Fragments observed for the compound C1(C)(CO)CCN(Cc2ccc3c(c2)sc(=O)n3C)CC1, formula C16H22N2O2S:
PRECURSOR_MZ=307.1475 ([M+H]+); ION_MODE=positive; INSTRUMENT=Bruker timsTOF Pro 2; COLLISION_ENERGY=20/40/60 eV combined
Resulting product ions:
148.0224(2); 149.0299(27); 150.0376(34); 178.0329(100); 307.1480(16)
